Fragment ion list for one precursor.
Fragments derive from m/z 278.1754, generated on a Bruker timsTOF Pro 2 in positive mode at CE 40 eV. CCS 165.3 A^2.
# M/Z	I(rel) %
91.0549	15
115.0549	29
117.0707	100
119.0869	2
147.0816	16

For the [M+H]+ case the neutral comes to 278.1754 - 1.0073 = 277.1681 Da.
Formula: C16H23NO3, +1.2 ppm, RDBE 6 (one of 8 candidates at 10 ppm).
Explained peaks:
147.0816 C10H11O+, loss of C6H13NO2
117.0707 C9H9+, loss of C7H15NO3
115.0549 C9H7+, loss of C7H17NO3
91.0549 C7H7+, loss of C9H17NO3; benzyl/tropylium
Give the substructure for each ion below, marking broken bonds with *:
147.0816 *Cc1cccc2c1CCOC2
Output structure CC1COC(CO)CN1Cc1cccc2c1CCOC2, formula C16H23NO3.
